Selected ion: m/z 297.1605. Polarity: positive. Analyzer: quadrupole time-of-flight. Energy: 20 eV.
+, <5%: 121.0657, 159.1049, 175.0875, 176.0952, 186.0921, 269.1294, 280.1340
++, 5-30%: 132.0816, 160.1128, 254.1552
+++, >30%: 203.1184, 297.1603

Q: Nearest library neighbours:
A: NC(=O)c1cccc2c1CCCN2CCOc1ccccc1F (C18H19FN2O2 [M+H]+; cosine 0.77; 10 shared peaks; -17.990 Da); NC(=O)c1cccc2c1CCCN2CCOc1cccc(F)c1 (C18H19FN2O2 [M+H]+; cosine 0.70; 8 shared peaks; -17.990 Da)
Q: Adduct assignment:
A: [M+H]+
Q: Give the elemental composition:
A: C18H20N2O2
Q: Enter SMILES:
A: NC(=O)c1cccc2c1CCCN2CCOc1ccccc1
Q: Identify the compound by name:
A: 1-(2-phenoxyethyl)-1,2,3,4-tetrahydroquinoline-5-carboxamide
